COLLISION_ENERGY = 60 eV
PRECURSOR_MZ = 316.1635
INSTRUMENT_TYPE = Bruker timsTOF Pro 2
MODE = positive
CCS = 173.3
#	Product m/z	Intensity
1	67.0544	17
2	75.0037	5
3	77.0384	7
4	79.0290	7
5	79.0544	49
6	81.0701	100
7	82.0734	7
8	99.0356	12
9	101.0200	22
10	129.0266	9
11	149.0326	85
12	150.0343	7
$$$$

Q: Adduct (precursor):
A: [M+H-H2O]+
Q: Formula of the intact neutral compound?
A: C15H22F3N3O2
Q: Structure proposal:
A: CC(O)(CNC(=O)Cn1ccc(C(F)(F)F)n1)C1CCCCC1
